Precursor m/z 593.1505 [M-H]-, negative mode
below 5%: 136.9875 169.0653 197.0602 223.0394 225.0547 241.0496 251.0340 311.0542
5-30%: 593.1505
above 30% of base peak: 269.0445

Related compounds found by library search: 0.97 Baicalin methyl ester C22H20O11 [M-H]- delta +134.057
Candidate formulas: C23H33F6N2O3PS2 (+0.6 ppm), C27H30O15 (-1.2 ppm), C15H37Cl2FN8O7S2 (-1.7 ppm), C27H41Cl2O4PS2 (+2.8 ppm), C30H25F3N4O4S (+4.9 ppm); 450 CHNOPSFCl formulas within 5 ppm
Neutral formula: C27H30O15
Rings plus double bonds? 13
What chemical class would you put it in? Flavonoids / Flavonoid glycosides
Structure, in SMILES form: O=c1cc(-c2ccccc2)oc2cc(OC3OC(COC4OC(CO)C(O)C(O)C4O)C(O)C(O)C3O)c(O)c(O)c12
Best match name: Oroxin B
Which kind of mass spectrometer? Orbitrap ID-X
Which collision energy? NCE 15/20/60 merged
